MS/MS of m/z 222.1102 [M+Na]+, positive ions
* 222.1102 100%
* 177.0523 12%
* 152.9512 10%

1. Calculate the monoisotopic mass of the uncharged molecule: 199.1208
2. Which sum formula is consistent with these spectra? C10H17NO3
3. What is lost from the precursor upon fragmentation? C2H7N (dimethylamine or ethylamine) to 177.0523
4. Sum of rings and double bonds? 3
5. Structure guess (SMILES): CN(C)C(=O)C1CCC(C(=O)O)CC1
6. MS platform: Orbitrap ID-X
7. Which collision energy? NCE 30%
